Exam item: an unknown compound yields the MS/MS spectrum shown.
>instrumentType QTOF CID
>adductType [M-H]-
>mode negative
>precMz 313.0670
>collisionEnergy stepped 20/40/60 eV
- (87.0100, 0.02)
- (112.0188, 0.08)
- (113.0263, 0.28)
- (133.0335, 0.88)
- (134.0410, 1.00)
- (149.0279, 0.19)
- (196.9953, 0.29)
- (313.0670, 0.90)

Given [M-H]-, one obtains M = 313.0670 + 1.0073 = 314.0743 Da.
Formula: C13H15FN2O4S, +2.0 ppm, RDBE 7 (one of 68 candidates at 10 ppm).
Consistent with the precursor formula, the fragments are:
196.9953 C8H4FNO2S-, loss of C5H10NO2
134.0410 C8H5FN-, loss of C5H9NO4S
112.0188 C8H2N-, loss of C5H12FNO4S
Structure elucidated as COC(=O)C(C)N(C)S(=O)(=O)c1c[nH]c2cccc(F)c12; its formula is C13H15FN2O4S.
